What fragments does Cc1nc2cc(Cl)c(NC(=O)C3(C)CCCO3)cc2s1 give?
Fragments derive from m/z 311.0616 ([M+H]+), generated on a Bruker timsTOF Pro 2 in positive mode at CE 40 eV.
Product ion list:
m=85.065;h=0.093, m=164.040;h=0.289, m=191.028;h=0.163, m=199.009;h=1.000, m=224.989;h=0.170, m=275.085;h=0.082, m=283.067;h=0.076, m=311.062;h=0.086
CCS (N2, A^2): 239.7
